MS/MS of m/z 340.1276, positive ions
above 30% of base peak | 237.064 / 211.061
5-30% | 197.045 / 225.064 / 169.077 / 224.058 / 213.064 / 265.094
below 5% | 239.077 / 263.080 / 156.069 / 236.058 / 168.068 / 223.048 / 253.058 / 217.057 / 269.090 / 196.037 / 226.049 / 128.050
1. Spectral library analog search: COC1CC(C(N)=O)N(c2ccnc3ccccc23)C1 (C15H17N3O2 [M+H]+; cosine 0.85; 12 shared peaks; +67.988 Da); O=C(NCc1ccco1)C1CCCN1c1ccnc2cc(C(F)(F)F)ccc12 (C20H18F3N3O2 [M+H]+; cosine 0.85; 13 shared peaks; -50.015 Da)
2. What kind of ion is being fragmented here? [M+H]+
3. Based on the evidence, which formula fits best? C16H16F3N3O2
4. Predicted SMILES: COC1CC(C(N)=O)N(c2ccnc3cc(C(F)(F)F)ccc23)C1
5. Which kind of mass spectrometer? Bruker timsTOF Pro 2
6. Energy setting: 60 eV
7. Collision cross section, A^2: 173.6
